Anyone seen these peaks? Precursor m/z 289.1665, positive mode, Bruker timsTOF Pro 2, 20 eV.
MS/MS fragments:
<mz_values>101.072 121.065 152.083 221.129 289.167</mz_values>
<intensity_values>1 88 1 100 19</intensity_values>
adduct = [M+H]+
neutral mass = 288.1586
precursor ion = C15H21N4O2+
fragments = 221.129 C12H17N2O2+; 121.065 C8H9O+
diagnostic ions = 121.065 = methoxybenzyl
formula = C15H20N4O2
rdbe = 8
groups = methoxy; urea; benzene ring; imidazole
smiles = COc1ccc(CNC(=O)NCCCn2ccnc2)cc1
name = 3-[3-(1H-imidazol-1-yl)propyl]-1-[(4-methoxyphenyl)methyl]urea
